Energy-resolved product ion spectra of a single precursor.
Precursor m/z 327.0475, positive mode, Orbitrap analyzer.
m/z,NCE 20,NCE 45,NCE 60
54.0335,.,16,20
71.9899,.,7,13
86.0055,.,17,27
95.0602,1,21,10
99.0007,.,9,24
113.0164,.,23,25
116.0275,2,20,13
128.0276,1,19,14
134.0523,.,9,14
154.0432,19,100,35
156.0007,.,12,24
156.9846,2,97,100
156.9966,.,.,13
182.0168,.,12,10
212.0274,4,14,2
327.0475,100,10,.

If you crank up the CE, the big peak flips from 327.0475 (C13H13ClFN4OS+) to 156.9846 (C7H3ClFO+).
{"adduct": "[M+H]+", "fragments": "212.0274 C10H8ClFNO+, 182.0168 C9H6ClFN+, 156.9846 C7H3ClFO+, 156.0007 C7H4ClFN+, 154.0432 C6H8N3S+, 128.0276 C4H6N3S+, 116.0275 C3H6N3S+, 54.0335 C3H4N+", "formula": "C13H12ClFN4OS", "smiles": "Cc1nnc(N2CC(NC(=O)c3cc(F)cc(Cl)c3)C2)s1", "name": "3-Chloro-5-fluoro-N-[1-(5-methyl-1,3,4-thiadiazol-2-yl)azetidin-3-yl]benzamide"}
